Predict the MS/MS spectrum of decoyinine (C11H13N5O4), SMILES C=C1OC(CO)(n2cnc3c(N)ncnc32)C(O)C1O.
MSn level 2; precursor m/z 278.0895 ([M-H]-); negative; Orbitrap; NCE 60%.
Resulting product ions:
**FAINT [up to 5%]** 92.0254
**MODERATE [5 to 30%]** 107.0364
**INTENSE [over 30%]** 134.0474
